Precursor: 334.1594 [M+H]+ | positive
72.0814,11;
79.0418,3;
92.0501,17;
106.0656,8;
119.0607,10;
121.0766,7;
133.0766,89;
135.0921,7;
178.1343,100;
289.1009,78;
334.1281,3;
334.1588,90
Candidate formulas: C17H23N3O2S (+3.1 ppm), C13H23N3O7 (-4.4 ppm), C14H19N7O3 (-8.4 ppm), C16H22F3NO3 (-9.2 ppm); 46 CHNOPSFCl formulas within 10 ppm
Suggest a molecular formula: C17H23N3O2S
double_bond_equivalents: 8
Connectivity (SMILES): Cc1ccc(S(=O)(=O)N(CCN(C)C)Cc2ccccn2)cc1
Instrument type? Bruker timsTOF Pro 2
Energy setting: 20/40/60 eV combined
Collision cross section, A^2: 173.3
